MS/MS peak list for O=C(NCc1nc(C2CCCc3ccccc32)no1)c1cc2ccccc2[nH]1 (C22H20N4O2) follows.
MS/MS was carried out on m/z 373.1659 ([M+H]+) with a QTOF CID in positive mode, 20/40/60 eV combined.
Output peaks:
> 30 %: m/z 131.0853 [C10H11+], 144.0448 [C9H6NO+], 173.1076 [C11H13N2+]
5–30 %: m/z 89.0391 [C7H5+], 91.0546 [C7H7+], 116.0521, 129.0702 [C10H9+], 130.0665
≤ 5 %: m/z 115.0547 [C9H7+], 128.0553, 146.0969, 156.0811, 201.0664
CCS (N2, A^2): 190.1
